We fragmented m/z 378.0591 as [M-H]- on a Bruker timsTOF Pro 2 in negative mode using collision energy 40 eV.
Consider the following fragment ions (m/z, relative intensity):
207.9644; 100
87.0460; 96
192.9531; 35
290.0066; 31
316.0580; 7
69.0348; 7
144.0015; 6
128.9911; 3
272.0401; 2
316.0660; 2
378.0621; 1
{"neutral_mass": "379.0656", "fragments": "316.0580 C14H16ClFNO2S-, 290.0066 C11H10ClFNO3S-, 207.9644 C6H4ClFNO2S-, 192.9531 C6H3ClFO2S-, 128.9911 C6H3ClF-, 87.0460 C4H7O2-, 69.0348 C4H5O-", "formula": "C15H19ClFNO5S", "rdbe": "6", "smiles": "C1CN(S(=O)(=O)c2cc(F)cc(Cl)c2)CCC1(O)C(C)(C)C(=O)O"}
